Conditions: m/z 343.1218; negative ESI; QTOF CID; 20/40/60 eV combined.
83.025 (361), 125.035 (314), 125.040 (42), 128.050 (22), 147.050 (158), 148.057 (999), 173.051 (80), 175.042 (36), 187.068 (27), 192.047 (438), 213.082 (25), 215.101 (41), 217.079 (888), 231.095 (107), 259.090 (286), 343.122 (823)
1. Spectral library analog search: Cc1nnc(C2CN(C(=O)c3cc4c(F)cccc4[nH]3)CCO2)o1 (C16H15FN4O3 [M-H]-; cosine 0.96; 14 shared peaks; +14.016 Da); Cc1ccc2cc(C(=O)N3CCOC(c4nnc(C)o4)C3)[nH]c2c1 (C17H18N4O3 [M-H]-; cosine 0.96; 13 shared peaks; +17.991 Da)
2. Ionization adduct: [M-H]-
3. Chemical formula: C17H17FN4O3
4. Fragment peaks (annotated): 217.079 C12H10FN2O-; 148.057 C9H7FN-; 83.025 C3H3N2O-
5. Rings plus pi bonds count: 11
6. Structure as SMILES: Cc1nnc(C2CN(C(=O)c3cc4c(C)cc(F)cc4[nH]3)CCO2)o1
